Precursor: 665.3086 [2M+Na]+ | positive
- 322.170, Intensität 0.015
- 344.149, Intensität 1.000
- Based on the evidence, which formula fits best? C18H19N5O
- Key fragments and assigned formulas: 344.149 C18H19N5NaO+
- MS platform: Bruker timsTOF Pro 2
- CE: 20 eV
- Collision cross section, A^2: 259.6
